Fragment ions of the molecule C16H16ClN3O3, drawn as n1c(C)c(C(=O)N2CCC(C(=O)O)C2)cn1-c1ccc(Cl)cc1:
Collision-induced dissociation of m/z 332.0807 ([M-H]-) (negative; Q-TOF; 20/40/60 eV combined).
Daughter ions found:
<masses>332.0824 191.0387 150.0124 234.0450 288.0924 192.0371 234.0390 288.0752 247.0644</masses>
<heights>100 98 27 17 16 6 6 5 4</heights>
<ion>"C16H15ClN3O3-" "C10H8ClN2-" "" "C11H9ClN3O-" "C15H15ClN3O-" "" "" "" "C13H12ClN2O-"</ion>
CCS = 187.9
